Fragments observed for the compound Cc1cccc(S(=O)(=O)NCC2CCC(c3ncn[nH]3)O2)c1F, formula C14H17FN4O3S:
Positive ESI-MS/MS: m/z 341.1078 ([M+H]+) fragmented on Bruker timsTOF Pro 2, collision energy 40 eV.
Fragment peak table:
productMz:173.008; intensity:1000 | productMz:109.046; intensity:622 | productMz:134.072; intensity:594 | productMz:133.065; intensity:411 | productMz:122.072; intensity:305 | productMz:108.056; intensity:294 | productMz:137.052; intensity:258 | productMz:98.035; intensity:233 | productMz:152.083; intensity:149 | productMz:110.072; intensity:124 | productMz:96.056; intensity:109 | productMz:120.056; intensity:94 | productMz:83.049; intensity:93 | productMz:150.091; intensity:81 | productMz:124.088; intensity:75 | productMz:149.083; intensity:71 | productMz:107.061; intensity:63 | productMz:125.041; intensity:60 | productMz:157.013; intensity:57 | productMz:132.057; intensity:50
